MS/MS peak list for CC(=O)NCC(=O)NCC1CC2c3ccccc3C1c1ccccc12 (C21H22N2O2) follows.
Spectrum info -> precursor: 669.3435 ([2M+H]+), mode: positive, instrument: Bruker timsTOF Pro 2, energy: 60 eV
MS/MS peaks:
91.0541:5[C7H7+] 100.0401:5[C4H6NO2+] 178.0781:31[C14H10+] 191.0875:3[C15H11+] 219.1178:78[C17H15+] 236.1436:100[C17H18N+] 276.1387:7[C19H18NO+] 293.1656:92[C19H21N2O+]
